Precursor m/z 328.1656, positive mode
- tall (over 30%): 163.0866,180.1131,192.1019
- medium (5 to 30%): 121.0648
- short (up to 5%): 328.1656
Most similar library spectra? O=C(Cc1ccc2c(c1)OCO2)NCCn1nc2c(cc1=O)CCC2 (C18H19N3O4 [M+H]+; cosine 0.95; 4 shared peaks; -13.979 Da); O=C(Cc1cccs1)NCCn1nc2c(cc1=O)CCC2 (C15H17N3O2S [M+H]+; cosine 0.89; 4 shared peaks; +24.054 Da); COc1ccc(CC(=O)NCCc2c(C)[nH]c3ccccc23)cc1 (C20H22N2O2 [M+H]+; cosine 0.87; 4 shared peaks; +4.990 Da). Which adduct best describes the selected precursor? [M+H]+. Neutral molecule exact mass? 327.1583. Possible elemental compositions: C18H21N3O3 (+0.1 ppm), C9H23FN7O3P (-0.2 ppm), C15H22FN3O4 (-3.4 ppm); 19 CHNOPSFCl formulas within 5 ppm. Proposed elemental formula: C18H21N3O3. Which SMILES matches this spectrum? COc1ccccc1CC(=O)NCCn1nc(C2CC2)ccc1=O. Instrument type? Orbitrap ID-X. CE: NCE 30.
